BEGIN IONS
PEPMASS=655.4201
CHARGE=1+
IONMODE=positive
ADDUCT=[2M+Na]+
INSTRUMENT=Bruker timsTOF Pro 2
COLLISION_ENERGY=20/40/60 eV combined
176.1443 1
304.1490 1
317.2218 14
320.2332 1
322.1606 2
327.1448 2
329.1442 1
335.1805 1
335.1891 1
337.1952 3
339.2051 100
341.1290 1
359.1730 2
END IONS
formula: C19H28N2O2
rdbe: 7
groups: alcohol, urea, benzene ring, pyrrolidine
smiles: Cc1ccccc1CC1CCCN1C(=O)NC1CCC(O)CC1
name: 2-[(2-methylphenyl)methyl]-N-[(1r,4r)-4-hydroxycyclohexyl]pyrrolidine-1-carboxamide
